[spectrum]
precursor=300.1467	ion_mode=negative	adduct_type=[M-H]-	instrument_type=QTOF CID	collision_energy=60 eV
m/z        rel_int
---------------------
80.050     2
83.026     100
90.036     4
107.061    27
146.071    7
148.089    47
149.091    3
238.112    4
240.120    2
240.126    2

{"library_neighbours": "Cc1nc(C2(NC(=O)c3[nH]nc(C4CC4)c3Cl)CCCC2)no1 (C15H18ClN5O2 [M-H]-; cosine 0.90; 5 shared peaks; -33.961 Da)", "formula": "C15H19N5O2", "smiles": "Cc1nc(C2(NC(=O)c3cc(C4CC4)[nH]n3)CCCC2)no1"}
